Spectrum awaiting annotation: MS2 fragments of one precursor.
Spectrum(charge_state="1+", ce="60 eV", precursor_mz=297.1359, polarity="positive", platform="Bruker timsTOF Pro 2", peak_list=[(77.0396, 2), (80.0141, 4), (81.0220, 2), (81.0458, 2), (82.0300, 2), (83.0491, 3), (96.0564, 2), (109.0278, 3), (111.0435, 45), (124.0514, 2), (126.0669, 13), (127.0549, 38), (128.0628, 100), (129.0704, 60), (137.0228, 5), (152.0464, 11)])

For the [M+H]+ case the neutral comes to 297.1359 - 1.0073 = 296.1286 Da.
Neutral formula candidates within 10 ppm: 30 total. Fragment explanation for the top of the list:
C13H17FN4O3 +0.5 ppm, 96%
C16H16N4O2 +4.4 ppm, 95%
C13H20N4O2S -7.0 ppm, 95%
C9H13FN10O +9.6 ppm, 90%
Tied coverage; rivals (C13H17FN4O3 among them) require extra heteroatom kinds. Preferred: C16H16N4O2, +4.4 ppm, RDBE 11.
Breaking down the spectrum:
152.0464 C6H6N3O2+, loss of C10H11N
137.0228 C5H3N3O2+, loss of C11H14N
129.0704 C10H9+, loss of C6H8N4O2
128.0628 C10H8+, loss of C6H9N4O2
127.0549 C10H7+, loss of C6H10N4O2
126.0669 C5H8N3O+, loss of C11H9NO
80.0141 C4H2NO+, loss of C12H15N3O
Substructure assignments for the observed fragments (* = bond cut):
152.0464 *C(=O)Nc1ccc(OC)nn1
137.0228 *Oc1ccc(NC(*)=O)nn1
129.0704 *C1CCC(*)c2ccccc21
128.0628 *C1CCC(*)c2ccccc21
Solution: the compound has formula C16H16N4O2 and SMILES COc1ccc(NC(=O)N2C3CCC2c2ccccc23)nn1.
